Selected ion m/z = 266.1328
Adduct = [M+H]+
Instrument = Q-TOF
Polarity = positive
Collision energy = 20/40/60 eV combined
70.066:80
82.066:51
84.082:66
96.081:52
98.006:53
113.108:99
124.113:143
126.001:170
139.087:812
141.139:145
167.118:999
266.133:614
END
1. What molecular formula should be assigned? C13H19N3OS
2. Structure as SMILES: O=C(Nc1ccsc1)N1CCC(N2CCCC2)C1
